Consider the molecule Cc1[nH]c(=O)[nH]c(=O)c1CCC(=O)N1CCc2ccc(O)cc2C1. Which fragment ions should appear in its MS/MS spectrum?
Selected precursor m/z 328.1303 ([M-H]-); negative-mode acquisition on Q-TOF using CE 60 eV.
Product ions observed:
93.037 -> 7
106.043 -> 3
118.029 -> 6
119.050 -> 59
125.037 -> 8
131.038 -> 28
131.050 -> 7
132.045 -> 43
138.054 -> 3
146.062 -> 100
147.045 -> 3
148.078 -> 41
174.053 -> 4
190.090 -> 14
202.102 -> 2
244.099 -> 3
CCS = 166.6
